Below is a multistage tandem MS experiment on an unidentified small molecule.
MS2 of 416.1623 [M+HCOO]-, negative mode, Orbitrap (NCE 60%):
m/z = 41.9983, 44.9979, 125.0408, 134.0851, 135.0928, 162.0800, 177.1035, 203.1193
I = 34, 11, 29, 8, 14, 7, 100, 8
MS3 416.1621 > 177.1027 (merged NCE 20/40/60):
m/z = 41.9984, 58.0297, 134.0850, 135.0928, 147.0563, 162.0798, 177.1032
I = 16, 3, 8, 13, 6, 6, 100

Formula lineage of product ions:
C21H23FN3O5- -(C11H10FNO4)-> C10H13N2O-
FORMULA	C20H22FN3O3
SMILES	c1(NC(=O)NC2COc3ccc(F)cc3C2)cc(C)c(NC(C)=O)c(C)c1
